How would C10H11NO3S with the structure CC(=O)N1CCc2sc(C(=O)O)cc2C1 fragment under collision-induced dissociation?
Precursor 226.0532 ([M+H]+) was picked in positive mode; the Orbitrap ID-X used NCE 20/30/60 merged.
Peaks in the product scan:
166.0322	100	C8H8NOS+
184.0427	95	C8H10NO2S+
155.0161	71	C7H7O2S+
226.0532	63	C10H12NO3S+
43.0177	21	C2H3O+
111.0261	20	C6H7S+
67.0539	16
137.0056	16	C7H5OS+
